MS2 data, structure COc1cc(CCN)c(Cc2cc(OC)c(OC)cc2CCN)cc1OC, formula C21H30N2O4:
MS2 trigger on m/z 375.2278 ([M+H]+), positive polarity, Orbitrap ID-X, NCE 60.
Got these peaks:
# ++, 5–30 %
194.118 [C11H16NO2+] 179.094 [C10H13NO2+] 177.091 [C11H13O2+] 163.099 [C10H13NO+] 162.091 [C10H12NO+] 151.075 [C9H11O2+] 150.067 [C9H10O2+] 147.068 [C9H9NO+] 146.073 [C10H10O+] 131.073 [C9H9N+] 105.070 [C8H9+]
# +++, > 30 %
165.091 [C10H13O2+]
